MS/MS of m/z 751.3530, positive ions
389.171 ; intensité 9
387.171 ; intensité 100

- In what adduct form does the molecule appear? [2M+Na]+
- Best-fit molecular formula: C19H28N2O3S
- Main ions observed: 387.171 C19H28N2NaO3S+
- Instrument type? Bruker timsTOF Pro 2
- Collision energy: 40 eV
- CCS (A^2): 257.2
